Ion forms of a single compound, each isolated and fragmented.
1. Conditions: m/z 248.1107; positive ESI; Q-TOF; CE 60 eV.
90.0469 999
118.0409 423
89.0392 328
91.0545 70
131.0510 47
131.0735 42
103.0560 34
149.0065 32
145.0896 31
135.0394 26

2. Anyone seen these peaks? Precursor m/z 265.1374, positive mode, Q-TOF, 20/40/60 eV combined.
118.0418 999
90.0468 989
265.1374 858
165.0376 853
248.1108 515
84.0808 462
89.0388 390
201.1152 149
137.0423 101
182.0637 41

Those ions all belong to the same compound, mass 264.1300 from 248.1107 as [M+H-NH3]+, 264.1301 from 265.1374 as [M+H]+.
MolecularFormula: C14H20N2OS
Label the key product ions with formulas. from the [M+H-NH3]+ precursor, 131.0735 C9H9N+, 118.0409 C8H6O+, 91.0545 C7H7+, 90.0469 C7H6+, 89.0392 C7H5+
Structure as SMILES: O=C(c1ccc(CSC)cc1)N1CCCC1CN
